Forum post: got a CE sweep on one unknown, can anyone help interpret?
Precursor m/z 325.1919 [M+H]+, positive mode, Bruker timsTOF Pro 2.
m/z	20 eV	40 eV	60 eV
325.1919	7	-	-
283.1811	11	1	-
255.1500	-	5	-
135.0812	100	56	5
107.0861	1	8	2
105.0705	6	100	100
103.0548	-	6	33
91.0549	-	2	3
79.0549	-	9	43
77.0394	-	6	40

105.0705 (C8H9+) becomes the base peak at high energy, while 135.0812 (C9H11O+) holds that role at low energy.
1. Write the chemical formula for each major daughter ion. 283.1811 C18H23N2O+, 135.0812 C9H11O+, 105.0705 C8H9+, 103.0548 C8H7+, 79.0549 C6H7+, 77.0394 C6H5+
2. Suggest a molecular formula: C20H24N2O2
3. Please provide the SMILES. COc1ccc(C)cc1CN1CCCN(C(C)=O)c2ccccc21
